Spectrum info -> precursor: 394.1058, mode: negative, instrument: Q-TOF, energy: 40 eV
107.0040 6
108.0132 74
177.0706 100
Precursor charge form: [M-H]-
Formula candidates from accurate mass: C15H20F3N3O4S (+1.0 ppm), C23H19F2NOS (-6.2 ppm), C17H18F5NO4 (-6.4 ppm), C10H27ClN5O5PS (-7.2 ppm), C18H22ClF4NS (+8.4 ppm); 159 CHNOPSFCl formulas within 10 ppm
Molecular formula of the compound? C15H20F3N3O4S
Q: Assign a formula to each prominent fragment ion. 177.0706 C6H13N2O2S-, 108.0132 C2H6NO2S-
Give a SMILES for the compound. CCNS(=O)(=O)C1CCN(C(=O)NCc2ccc(OC(F)F)c(F)c2)C1
